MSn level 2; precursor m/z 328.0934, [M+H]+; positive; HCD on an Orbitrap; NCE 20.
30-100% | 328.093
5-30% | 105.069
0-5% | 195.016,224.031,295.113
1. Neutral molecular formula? C17H17N3S2
2. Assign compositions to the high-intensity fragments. 224.031 C9H10N3S2+; 105.069 C8H9+
3. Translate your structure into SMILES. Cc1nc(C)c(-c2ccc(SCc3ccccc3C)nn2)s1
